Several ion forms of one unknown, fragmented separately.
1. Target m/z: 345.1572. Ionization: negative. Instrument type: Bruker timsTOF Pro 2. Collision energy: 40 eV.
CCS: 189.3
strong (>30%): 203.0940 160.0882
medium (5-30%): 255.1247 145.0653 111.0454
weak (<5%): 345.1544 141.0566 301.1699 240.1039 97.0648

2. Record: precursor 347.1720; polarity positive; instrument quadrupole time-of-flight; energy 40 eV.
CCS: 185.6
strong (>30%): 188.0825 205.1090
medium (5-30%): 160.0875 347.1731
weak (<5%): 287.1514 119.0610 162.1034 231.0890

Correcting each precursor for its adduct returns 346.1645 from 345.1572 as [M-H]-; 346.1647 from 347.1720 as [M+H]+.
{"formula": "C17H22N4O4", "fragments": "from the [M+H]+ precursor, 205.1090 C10H13N4O+, 188.0825 C10H10N3O+, 160.0875 C9H10N3+", "smiles": "Cc1nc2c(cc1C(=O)NC1(CC(=O)O)CCOCC1)c(C)nn2C"}
